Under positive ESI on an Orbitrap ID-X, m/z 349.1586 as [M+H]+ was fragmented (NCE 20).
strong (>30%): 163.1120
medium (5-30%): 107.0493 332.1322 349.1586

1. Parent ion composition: C18H25N2O3S+
2. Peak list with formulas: 332.1322 C18H22NO3S+; 163.1120 C11H15O+; 107.0493 C7H7O+
3. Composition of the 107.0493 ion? C7H7O+
4. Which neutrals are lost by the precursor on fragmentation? H3N (ammonia) to 332.1322
5. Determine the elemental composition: C18H24N2O3S
6. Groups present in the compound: imide; primary amine; thioether; benzene ring
7. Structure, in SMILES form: C1(=O)C(=CCCc2ccc(OCCCC)cc2)SC(=O)N1CCN
